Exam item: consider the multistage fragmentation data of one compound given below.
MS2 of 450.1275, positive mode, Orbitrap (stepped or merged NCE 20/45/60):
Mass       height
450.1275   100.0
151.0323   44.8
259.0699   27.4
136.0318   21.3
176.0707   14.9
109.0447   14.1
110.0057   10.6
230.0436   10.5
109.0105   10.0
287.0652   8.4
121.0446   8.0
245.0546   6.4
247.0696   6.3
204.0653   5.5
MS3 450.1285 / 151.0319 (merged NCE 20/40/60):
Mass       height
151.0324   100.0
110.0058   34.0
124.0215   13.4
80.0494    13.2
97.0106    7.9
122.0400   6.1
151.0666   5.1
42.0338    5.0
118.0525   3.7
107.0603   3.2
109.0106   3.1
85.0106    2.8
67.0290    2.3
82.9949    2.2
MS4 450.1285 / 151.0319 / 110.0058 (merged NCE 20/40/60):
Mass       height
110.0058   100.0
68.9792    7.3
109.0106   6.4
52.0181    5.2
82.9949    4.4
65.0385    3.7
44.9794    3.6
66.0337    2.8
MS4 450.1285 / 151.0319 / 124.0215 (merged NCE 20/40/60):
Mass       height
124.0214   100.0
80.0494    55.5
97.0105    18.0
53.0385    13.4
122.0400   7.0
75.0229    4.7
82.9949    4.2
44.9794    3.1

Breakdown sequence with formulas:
C24H21FN3O3S+, minus C17H14FNO3 gives C7H7N2S+, minus C2H3N gives C5H4NS+
C24H21FN3O3S+, minus C17H14FNO3 gives C7H7N2S+, minus CHN gives C6H6NS+
ADDUCT: [M+H]+
FORMULA: C24H20FN3O3S
CLASS: Organoheterocyclic compounds > Isoquinolines and derivatives > Isoquinolones and derivatives
SMILES: O=C1NCCc2c(OCC(=O)N3N=C(c4cccs4)CC3c3ccc(F)cc3)cccc21
